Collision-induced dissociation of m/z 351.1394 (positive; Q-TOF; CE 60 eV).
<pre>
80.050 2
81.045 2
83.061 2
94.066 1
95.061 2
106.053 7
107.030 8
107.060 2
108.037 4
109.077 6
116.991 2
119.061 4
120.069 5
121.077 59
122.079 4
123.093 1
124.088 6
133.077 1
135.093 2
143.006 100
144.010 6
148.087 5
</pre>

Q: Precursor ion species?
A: [M+H]+
Q: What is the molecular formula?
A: C17H20ClFN4O
Q: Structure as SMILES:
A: CC(=O)NC1CN(Cc2ccc(Cl)cc2F)CC1c1nccn1C
